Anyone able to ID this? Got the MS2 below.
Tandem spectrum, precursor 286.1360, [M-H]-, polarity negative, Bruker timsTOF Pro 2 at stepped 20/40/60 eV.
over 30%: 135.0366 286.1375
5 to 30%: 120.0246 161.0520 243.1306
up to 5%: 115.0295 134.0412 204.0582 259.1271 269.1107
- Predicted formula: C16H18FN3O
- Proposed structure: N#Cc1c(F)cccc1N1C(C(N)=O)CC2CCCCC21
